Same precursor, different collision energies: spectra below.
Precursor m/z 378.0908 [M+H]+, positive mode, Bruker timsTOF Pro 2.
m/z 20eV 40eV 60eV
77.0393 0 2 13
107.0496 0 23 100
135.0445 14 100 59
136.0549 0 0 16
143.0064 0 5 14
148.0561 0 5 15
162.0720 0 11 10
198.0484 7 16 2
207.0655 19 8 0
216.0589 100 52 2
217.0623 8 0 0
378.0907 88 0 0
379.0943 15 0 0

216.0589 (C10H12ClFNO+) is most intense at low collision energy but is overtaken by 107.0496 (C7H7O+) at high collision energy.
1. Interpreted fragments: 216.0589 C10H12ClFNO+, 207.0655 C11H11O4+, 198.0484 C10H10ClFN+, 162.0720 C10H9FN+, 148.0561 C9H7FN+, 143.0064 C7H5ClF+, 136.0549 C8H7FN+, 135.0445 C8H7O2+
2. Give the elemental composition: C19H17ClFNO4
3. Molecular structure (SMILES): O=C(O)c1ccc(CC(=O)N2CCOC(c3ccc(F)cc3Cl)C2)cc1
